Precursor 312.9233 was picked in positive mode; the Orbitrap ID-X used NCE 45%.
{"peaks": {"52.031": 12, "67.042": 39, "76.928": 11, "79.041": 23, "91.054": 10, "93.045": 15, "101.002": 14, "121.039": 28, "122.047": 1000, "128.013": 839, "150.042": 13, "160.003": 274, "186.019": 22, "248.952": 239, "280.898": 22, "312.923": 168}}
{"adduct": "[M+H]+", "neutral_mass": "311.9163", "formula": "C7H6ClIN2O2", "precursor_ion": "C7H7ClIN2O2+", "fragments": "248.952 C6H6IN2O+; 128.013 C5H5ClN2+; 122.047 C6H6N2O+", "smiles": "Clc1nc(N)cc(C(=O)OC)c1I", "name": "Methyl 6-amino-2-chloro-3-iodoisonicotinate"}
